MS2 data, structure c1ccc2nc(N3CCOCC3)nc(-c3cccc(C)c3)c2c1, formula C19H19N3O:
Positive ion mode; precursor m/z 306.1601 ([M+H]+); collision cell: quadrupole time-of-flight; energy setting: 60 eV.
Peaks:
77.039 100 C6H5+
219.092 48 C15H11N2+
220.102 25
260.118 19 C17H14N3+
157.076 17
143.061 16
221.107 14 C15H13N2+
116.050 13
262.134 11 C17H16N3+
205.078 10
235.121 8
218.087 7
91.054 7 C7H7+
89.039 6 C7H5+
204.078 6
